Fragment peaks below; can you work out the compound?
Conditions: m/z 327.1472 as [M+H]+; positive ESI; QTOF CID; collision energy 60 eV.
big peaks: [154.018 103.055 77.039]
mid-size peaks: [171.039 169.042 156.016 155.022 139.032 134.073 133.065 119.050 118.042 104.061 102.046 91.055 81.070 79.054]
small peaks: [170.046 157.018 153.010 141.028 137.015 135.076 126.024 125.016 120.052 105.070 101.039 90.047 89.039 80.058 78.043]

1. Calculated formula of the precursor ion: C16H24ClN2O3+
2. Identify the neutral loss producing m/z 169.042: C7H14N2O2
3. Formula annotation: C16H23ClN2O3
4. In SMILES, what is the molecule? COc1ccc(Cl)cc1CCNC(=O)NC1CCC(O)CC1
5. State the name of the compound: 3-[2-(5-chloro-2-methoxyphenyl)ethyl]-1-(4-hydroxycyclohexyl)urea
